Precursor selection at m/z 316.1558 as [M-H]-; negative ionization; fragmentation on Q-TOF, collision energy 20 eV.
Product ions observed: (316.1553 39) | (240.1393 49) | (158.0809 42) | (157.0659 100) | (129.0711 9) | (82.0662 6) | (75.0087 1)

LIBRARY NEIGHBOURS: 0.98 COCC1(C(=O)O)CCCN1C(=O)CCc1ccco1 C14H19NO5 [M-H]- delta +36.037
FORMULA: C18H23NO4
SMILES: C(OC)C1(C(=O)O)CCCN1C(=O)CCC=Cc1ccccc1
